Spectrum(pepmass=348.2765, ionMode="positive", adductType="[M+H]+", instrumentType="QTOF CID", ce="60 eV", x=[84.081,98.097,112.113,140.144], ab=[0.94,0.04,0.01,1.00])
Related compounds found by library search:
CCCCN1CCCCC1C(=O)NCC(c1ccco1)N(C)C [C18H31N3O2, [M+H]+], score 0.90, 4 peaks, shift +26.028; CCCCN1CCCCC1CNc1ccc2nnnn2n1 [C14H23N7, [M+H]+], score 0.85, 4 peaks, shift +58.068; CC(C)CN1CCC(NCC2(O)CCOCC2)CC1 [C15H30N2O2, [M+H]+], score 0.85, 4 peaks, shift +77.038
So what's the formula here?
C19H33N5O
Key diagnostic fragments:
84.081 = tetrahydropyridinium (piperidine type)
Which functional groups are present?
amide; tertiary amine; piperidine
What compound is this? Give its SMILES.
CCn1cnnc1C1CCN(C(=O)C2CCCCN2CC(C)C)CC1
